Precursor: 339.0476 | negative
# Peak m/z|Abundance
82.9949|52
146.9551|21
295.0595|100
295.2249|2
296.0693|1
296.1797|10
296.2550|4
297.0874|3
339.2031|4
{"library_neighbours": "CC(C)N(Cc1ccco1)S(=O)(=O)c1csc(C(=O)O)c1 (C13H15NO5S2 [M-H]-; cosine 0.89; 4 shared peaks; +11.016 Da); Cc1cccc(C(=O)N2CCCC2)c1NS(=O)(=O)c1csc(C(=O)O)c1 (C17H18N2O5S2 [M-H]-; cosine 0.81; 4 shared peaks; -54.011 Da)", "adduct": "[M-H]-", "formula": "C14H16N2O4S2", "neutral_losses": "CO2 (carbon dioxide) to 295.0595", "groups": "carboxylic acid; sulfonamide; pyridine; thiophene", "smiles": "CC(C)N(Cc1cccnc1)S(=O)(=O)c1csc(C(=O)O)c1", "instrument": "Bruker timsTOF Pro 2", "collision_energy": "20/40/60 eV combined", "ccs": "255.5"}
